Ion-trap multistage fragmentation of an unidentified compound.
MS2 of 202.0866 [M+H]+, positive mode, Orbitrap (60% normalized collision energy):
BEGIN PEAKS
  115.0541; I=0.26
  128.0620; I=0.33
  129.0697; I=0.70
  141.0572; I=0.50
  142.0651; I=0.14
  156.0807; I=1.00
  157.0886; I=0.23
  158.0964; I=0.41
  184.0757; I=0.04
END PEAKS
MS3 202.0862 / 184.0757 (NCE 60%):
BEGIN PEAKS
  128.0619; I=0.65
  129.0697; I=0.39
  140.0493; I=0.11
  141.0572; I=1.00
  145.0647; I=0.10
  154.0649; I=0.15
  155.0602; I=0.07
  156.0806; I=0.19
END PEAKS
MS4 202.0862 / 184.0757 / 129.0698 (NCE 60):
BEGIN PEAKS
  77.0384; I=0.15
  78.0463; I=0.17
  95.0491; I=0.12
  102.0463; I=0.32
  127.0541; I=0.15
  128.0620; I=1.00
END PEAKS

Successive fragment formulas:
C12H12NO2+, minus H2O gives C12H10NO+, minus C2HNO gives C10H9+
{"formula": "C12H11NO2", "smiles": "Cc1ccc2cc(C(=O)O)c(C)nc2c1"}
